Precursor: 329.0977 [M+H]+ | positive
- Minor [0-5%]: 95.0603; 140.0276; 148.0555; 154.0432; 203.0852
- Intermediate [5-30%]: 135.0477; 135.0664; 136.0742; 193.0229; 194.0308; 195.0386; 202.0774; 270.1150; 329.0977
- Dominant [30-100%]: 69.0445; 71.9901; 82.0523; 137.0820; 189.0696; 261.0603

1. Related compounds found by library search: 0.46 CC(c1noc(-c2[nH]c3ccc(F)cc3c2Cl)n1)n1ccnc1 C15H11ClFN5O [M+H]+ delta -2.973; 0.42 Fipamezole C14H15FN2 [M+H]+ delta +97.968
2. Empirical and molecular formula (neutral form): C15H13FN6S
3. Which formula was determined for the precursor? C15H14FN6S+
4. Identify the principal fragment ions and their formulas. 261.0603 C12H10FN4S+; 82.0523 C4H6N2+; 69.0445 C3H5N2+
5. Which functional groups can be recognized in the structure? benzene ring; imidazole; aryl fluoride
6. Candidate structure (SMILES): Fc1ccc(-c2cn3nc(NCCn4ccnc4)sc3n2)cc1
7. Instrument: Orbitrap ID-X
8. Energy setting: NCE 30
